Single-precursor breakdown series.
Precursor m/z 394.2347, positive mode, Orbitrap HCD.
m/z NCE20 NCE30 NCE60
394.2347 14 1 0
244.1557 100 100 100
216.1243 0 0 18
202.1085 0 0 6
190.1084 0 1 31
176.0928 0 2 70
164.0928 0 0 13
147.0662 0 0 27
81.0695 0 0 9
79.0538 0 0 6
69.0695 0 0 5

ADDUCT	[M+H]+
FRAGMENTS	244.1557 C13H18N5+, 216.1243 C11H14N5+, 190.1084 C9H12N5+, 176.0928 C8H10N5+, 164.0928 C7H10N5+, 147.0662 C7H7N4+
FORMULA	C21H27N7O
SMILES	Cc1nc(N2CCC(COc3cc(C4CCC4)ncn3)CC2)c2cnn(C)c2n1
